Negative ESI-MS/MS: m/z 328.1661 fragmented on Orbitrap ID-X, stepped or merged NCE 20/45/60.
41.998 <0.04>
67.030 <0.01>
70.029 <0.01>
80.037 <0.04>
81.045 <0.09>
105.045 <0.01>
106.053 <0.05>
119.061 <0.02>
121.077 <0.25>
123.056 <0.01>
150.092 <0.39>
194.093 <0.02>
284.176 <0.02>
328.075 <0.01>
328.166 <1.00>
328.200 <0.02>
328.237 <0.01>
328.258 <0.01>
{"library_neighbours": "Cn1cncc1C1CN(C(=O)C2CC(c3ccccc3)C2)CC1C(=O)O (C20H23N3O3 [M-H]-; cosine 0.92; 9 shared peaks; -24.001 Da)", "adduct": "[M-H]-", "formula": "C18H23N3O3", "precursor_ion": "C18H22N3O3-", "smiles": "Cn1cncc1C1CN(C(=O)C2CC3C=CC2CC3)CC1C(=O)O"}
